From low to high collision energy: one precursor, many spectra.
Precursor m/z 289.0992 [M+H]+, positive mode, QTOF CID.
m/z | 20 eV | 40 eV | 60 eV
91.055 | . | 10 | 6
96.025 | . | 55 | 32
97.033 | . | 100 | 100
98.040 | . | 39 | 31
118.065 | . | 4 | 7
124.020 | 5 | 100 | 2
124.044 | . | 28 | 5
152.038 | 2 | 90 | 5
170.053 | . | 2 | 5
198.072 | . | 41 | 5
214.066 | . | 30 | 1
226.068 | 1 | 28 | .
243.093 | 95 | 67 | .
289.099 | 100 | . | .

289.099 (C15H14FN2O3+) is most intense at low collision energy but is overtaken by 97.033 (C5H4FN+) at high collision energy.
Question: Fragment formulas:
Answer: 243.093 C14H12FN2O+; 226.068 C14H9FNO+; 152.038 C7H5FN2O+; 124.044 C6H5FN2+; 124.020 C6H3FNO+; 98.040 C5H5FN+; 97.033 C5H4FN+; 96.025 C5H3FN+
Question: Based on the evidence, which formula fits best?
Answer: C15H13FN2O3
Question: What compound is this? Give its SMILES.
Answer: O=C(NC(Cc1ccccc1)C(=O)O)c1cncc(F)c1
